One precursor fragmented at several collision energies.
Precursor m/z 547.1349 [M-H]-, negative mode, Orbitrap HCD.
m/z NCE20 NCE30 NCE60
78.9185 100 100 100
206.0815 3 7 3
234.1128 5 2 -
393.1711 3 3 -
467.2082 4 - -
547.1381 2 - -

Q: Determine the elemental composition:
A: C28H29BrN4O3
Q: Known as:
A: Zaurategrast ethyl ester
Q: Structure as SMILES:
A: CCOC(=O)C(Cc1ccc(Nc2nccc3ccncc23)cc1)NC1=C(Br)C(=O)C12CCCCC2
